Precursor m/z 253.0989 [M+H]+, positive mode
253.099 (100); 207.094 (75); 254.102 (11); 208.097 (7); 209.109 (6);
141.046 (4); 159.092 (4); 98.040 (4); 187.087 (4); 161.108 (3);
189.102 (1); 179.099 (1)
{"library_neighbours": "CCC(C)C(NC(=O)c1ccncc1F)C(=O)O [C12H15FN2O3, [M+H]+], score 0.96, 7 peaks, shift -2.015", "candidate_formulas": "C12H13FN2O3 (+2.4 ppm), C10H10F2N6 (-7.4 ppm), C12H16ClF3 (+9.4 ppm); 20 CHNOPSFCl formulas within 10 ppm", "formula": "C12H13FN2O3", "fragments": "209.109 C11H14FN2O+, 207.094 C11H12FN2O+, 159.092 C10H11N2+, 141.046 C6H6FN2O+, 98.040 C5H5FN+", "smiles": "O=C(NC1(C(=O)O)CCCC1)c1ccncc1F", "instrument": "Bruker timsTOF Pro 2", "collision_energy": "20 eV", "ccs": "160.8"}
